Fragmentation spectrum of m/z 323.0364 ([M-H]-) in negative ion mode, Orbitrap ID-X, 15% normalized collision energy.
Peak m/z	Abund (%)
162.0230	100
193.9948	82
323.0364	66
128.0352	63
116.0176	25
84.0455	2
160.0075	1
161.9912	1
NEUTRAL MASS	324.0450
CANDIDATE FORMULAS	C14H14ClN2O3P (+1.9 ppm), C9H18ClFO7S (-2.8 ppm), C12H13N4O3PS (-2.8 ppm), C10H16N2O6S2 (-4.0 ppm); 54 CHNOPSFCl formulas within 5 ppm
FORMULA	C10H16N2O6S2
SMILES	CC(=O)NC(CSSCC(NC(C)=O)C(=O)O)C(=O)O
NAME	N,N'-Diacetyl-L-cystine
